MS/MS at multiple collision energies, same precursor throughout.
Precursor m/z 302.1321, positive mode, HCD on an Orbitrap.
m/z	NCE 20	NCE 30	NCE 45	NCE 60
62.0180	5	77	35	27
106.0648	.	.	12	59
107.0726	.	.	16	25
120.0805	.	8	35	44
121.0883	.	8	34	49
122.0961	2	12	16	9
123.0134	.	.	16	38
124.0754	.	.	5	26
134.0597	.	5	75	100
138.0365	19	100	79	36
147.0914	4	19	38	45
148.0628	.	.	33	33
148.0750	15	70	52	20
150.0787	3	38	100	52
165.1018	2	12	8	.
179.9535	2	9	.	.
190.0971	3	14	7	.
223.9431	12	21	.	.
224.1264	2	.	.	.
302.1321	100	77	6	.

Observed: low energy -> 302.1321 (C16H20N3OS+) base peak; high energy -> 134.0597 (C8H8NO+) base peak.
adduct	[M+H]+
fragments	190.0971 C10H12N3O+, 165.1018 C9H13N2O+, 150.0787 C8H10N2O+, 148.0750 C9H10NO+, 148.0628 C8H8N2O+, 147.0914 C9H11N2+, 138.0365 C7H8NS+, 134.0597 C8H8NO+
formula	C16H19N3OS
smiles	CCc1ccc(C=NNC(=O)c2cccc(N(C)C)c2)s1
